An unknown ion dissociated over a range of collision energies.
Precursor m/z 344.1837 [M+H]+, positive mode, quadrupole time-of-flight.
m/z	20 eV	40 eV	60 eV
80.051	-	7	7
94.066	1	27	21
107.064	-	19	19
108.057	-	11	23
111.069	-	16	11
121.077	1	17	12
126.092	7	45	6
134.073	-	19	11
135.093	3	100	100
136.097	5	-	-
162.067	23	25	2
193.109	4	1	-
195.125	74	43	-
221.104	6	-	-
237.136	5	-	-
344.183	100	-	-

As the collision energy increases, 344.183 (C16H22N7O2+) gives way to 135.093 (C8H11N2+) as the dominant ion.
FORMULA: C16H21N7O2
SMILES: C1C(c2cn(C)nn2)C(OC)CN1Cc1cc(-c2cnn(C)c2)no1
